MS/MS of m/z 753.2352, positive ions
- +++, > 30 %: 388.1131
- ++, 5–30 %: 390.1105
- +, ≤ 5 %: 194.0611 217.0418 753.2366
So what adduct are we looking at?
[2M+Na]+
So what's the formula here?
C17H23N3O2S2
Which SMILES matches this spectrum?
Cc1sc2nc(CSCC(=O)NC3CCCCC3)[nH]c(=O)c2c1C
Instrument:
Bruker timsTOF Pro 2
Which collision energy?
stepped 20/40/60 eV
CCS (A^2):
265.0
